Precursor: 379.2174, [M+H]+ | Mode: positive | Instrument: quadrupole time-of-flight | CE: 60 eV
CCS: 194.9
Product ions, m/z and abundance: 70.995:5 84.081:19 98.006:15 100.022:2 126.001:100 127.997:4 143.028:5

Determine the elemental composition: C19H30N4O2S
SMILES: Cc1ncsc1C(=O)NC1CCN(C(=O)NC2CCCCCCC2)CC1
